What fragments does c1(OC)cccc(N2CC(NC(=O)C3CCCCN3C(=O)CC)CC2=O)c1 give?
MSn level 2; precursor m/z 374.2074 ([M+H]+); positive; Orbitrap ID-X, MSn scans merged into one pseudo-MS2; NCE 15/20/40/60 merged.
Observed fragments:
[56.049] 108
[57.033] 61
[84.081] 999
[140.107] 492
[168.102] 630
